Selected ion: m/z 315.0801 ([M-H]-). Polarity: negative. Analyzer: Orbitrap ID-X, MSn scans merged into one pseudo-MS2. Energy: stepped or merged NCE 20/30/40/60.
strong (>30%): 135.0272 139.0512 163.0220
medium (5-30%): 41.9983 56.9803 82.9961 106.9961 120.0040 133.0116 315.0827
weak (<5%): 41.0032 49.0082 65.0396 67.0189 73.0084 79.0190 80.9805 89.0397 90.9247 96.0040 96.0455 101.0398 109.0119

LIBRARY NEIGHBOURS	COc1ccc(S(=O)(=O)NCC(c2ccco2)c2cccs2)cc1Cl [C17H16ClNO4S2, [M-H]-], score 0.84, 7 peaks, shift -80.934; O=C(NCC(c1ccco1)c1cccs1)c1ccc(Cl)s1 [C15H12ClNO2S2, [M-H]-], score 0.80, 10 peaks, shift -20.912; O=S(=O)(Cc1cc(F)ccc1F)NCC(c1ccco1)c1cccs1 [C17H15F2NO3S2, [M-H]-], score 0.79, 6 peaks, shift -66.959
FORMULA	C16H16N2O3S
FRAGMENTS	163.0220 C9H7OS-, 139.0512 C6H7N2O2-, 135.0272 C8H7S-
SMILES	Cc1noc(C)c1C(=O)NCC(c1ccco1)c1cccs1
